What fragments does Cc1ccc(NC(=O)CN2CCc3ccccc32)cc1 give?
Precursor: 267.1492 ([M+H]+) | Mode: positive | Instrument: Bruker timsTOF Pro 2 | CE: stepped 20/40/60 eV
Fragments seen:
<peakList>
  <Peak mz="77.0385" intensity="4" assignment="C6H5+"/>
  <Peak mz="79.0539" intensity="2" assignment="C6H7+"/>
  <Peak mz="103.0545" intensity="3" assignment="C8H7+"/>
  <Peak mz="105.0700" intensity="5" assignment="C8H9+"/>
  <Peak mz="115.0546" intensity="7" assignment="C9H7+"/>
  <Peak mz="117.0576" intensity="20" assignment="C8H7N+"/>
  <Peak mz="130.0655" intensity="7" assignment="C9H8N+"/>
  <Peak mz="131.0723" intensity="3" assignment="C9H9N+"/>
  <Peak mz="132.0812" intensity="100" assignment="C9H10N+"/>
  <Peak mz="267.1492" intensity="2" assignment="C17H19N2O+"/>
</peakList>
